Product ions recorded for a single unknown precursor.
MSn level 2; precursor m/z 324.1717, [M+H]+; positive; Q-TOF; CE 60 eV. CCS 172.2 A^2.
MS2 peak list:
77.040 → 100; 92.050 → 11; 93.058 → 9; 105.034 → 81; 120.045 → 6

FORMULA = C19H21N3O2
GROUPS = amide, benzene ring, pyridine
SMILES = O=C(Cc1cccnc1)N1CCCN(C(=O)c2ccccc2)CC1
NAME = 1-(4-benzoyl-1,4-diazepan-1-yl)-2-(pyridin-3-yl)ethan-1-one
